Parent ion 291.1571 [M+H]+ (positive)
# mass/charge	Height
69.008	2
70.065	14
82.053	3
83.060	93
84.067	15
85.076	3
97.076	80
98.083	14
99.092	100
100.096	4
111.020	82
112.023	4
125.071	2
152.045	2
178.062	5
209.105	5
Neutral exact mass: 290.1491
Which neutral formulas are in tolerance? C13H18N6O2 (+2.4 ppm), C10H22ClF3N4 (+4.5 ppm), C12H22N2O6 (+7.0 ppm); 21 CHNOPSFCl formulas within 10 ppm
Which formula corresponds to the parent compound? C13H18N6O2
Identify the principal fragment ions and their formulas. 209.105 C9H13N4O2+; 178.062 C8H8N3O2+; 111.020 C4H3N2O2+; 99.092 C5H11N2+; 97.076 C5H9N2+; 85.076 C4H9N2+; 83.060 C4H7N2+; 70.065 C4H8N+
Propose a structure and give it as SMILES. CN1CCN(C(=O)Nc2ccon2)CC1c1nccn1C
What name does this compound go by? 4-methyl-3-(1-methyl-1H-imidazol-2-yl)-N-(1,2-oxazol-3-yl)piperazine-1-carboxamide
Instrument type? Bruker timsTOF Pro 2
Energy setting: 40 eV
CCS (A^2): 161.0
